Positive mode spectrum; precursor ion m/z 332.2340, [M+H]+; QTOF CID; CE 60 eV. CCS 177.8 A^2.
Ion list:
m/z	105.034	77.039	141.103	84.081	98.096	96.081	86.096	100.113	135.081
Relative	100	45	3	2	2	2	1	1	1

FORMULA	C19H29N3O2
SMILES	CCN(CC)CCNC(=O)C1CCCCN1C(=O)c1ccccc1
